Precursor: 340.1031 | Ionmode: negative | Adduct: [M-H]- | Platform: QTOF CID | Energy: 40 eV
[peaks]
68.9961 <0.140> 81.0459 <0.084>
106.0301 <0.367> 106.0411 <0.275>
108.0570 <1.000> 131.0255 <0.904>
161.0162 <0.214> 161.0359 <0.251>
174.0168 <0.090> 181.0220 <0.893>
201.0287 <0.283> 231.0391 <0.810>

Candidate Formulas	C14H14F3N5O2 (+1.2 ppm), C11H15F4N5O3 (-2.1 ppm), C12H19F3N3O3P (-3.6 ppm), C11H18F3N5O2S (-8.7 ppm); 67 CHNOPSFCl formulas within 10 ppm
Formula	C14H14F3N5O2
Rdbe	9
Smiles	O=C(Cn1nc(C(F)(F)F)c2c1CCOC2)N1CCn2nccc21
